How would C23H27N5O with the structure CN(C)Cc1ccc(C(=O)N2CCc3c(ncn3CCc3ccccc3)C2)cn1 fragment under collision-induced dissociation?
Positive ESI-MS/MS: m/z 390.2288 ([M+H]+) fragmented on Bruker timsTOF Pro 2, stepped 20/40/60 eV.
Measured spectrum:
mz,relative abundance,Annotation
79.054,3,C6H7+
92.050,5,C6H6N+
105.070,23,C8H9+
120.045,3,C7H6NO+
163.087,7,C9H11N2O+
165.103,5,C9H13N2O+
190.099,2,C10H12N3O+
192.114,45,C10H14N3O+
199.123,6,C13H15N2+
226.134,14,C14H16N3+
317.176,2,C20H21N4+
390.229,100,C23H28N5O+
Collision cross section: 205.6
